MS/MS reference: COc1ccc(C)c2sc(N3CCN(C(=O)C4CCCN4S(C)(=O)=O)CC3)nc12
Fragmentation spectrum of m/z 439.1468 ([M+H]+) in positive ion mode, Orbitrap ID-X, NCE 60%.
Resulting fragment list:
70.0648 999
148.0423 820
194.0505 38
195.0585 50
207.0586 46
221.0743 30
264.1164 40
